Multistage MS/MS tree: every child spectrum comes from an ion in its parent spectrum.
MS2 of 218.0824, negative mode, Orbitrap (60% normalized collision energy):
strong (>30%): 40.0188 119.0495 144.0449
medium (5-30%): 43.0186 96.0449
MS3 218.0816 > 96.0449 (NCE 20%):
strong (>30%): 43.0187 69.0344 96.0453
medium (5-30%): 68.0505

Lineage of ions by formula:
C12H12NO3- -(C7H6O2)-> C5H6NO-
adduct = [M-H]-
formula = C12H13NO3
smiles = C(=O)(c1ccccc1)N1CCCC1C(=O)O
